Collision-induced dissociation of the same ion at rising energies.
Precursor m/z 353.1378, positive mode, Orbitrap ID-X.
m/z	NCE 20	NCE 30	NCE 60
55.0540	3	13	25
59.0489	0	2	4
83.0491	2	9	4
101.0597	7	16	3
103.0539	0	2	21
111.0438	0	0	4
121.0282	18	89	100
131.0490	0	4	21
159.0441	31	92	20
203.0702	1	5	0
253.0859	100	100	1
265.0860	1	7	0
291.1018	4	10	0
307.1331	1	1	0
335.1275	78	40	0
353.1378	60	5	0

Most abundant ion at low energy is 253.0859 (C16H13O3+); at high energy it is 121.0282 (C7H5O2+).
adduct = [M+H]+
fragments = 335.1275 C21H19O4+, 291.1018 C19H15O3+, 253.0859 C16H13O3+, 159.0441 C10H7O2+, 131.0490 C9H7O+, 121.0282 C7H5O2+, 103.0539 C8H7+, 101.0597 C5H9O2+
formula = C21H20O5
smiles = C#CCOc1ccc(C(=O)c2ccc(OCCCCC(=O)O)cc2)cc1
name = 5-(4-(4-(Prop-2-yn-1-yloxy)benzoyl)phenoxy)pentanoic acid
